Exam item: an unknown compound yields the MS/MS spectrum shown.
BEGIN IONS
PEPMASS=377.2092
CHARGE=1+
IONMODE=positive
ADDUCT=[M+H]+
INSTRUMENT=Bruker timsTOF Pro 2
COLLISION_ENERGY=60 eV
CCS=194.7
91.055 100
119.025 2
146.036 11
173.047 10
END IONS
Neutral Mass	376.2012
Precursor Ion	C21H25N6O+
Fragments	173.047 C8H5N4O+; 91.055 C7H7+
Diagnostic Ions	91.055 = benzyl/tropylium
Formula	C21H24N6O
Rdbe	13
Groups	amide; tertiary amine; benzene ring; pyridine
Smiles	CC1CCN(C(=O)c2ccc(-n3cncn3)nc2)CCN1Cc1ccccc1
